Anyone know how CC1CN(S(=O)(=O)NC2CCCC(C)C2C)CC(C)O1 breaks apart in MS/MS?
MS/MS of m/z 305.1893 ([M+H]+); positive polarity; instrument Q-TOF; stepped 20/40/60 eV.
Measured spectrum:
69.070 47 C5H9+
96.081 62 C6H10N+
98.097 217 C6H12N+
111.117 585 C8H15+
112.076 47 C6H10NO+
114.092 243 C6H12NO+
116.108 191 C6H14NO+
177.070 44
178.054 487 C6H12NO3S+
195.081 999
305.190 217 C14H29N2O3S+
Collision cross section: 172.3
